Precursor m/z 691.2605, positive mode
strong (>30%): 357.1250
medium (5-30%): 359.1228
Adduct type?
[2M+Na]+
Which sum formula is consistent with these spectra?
C17H22N2O3S
Instrument:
Bruker timsTOF Pro 2
CE:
60 eV
CCS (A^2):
257.3
